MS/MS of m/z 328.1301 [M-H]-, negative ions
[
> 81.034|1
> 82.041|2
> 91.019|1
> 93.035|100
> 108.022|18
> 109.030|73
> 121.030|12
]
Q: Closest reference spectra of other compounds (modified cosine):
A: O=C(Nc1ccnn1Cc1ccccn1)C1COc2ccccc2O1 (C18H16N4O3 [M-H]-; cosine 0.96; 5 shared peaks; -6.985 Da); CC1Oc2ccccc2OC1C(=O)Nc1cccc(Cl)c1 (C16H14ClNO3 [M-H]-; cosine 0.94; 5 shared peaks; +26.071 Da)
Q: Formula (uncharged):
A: C17H19N3O4
Q: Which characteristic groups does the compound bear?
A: amide; benzene ring; pyrazole
Q: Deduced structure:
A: O=C(Nc1ccnn1CC1CCOC1)C1COc2ccccc2O1
Q: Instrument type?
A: Bruker timsTOF Pro 2
Q: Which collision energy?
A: 60 eV
Q: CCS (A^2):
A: 178.8
